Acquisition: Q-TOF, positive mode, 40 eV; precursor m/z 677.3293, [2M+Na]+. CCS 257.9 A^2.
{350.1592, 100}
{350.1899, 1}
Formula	C17H21N5O2
Fragments	350.1592 C17H21N5NaO2+
